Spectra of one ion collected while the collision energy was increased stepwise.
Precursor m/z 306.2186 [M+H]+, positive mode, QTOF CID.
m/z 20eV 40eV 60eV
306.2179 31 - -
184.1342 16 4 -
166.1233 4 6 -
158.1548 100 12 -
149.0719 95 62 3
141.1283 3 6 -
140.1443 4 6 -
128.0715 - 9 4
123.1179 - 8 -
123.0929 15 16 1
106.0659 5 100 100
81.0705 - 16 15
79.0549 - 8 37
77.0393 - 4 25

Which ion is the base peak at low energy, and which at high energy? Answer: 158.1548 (C9H20NO+) and 106.0659 (C7H8N+), respectively.
Fragmentation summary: 184.1342 C10H18NO2+; 158.1548 C9H20NO+; 149.0719 C8H9N2O+; 123.0929 C7H11N2+; 106.0659 C7H8N+; 81.0705 C6H9+; 79.0549 C6H7+; 77.0393 C6H5+. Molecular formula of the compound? C17H27N3O2. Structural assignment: Cc1cccc(CNC(=O)N2CCCC2(CO)CC(C)C)n1.
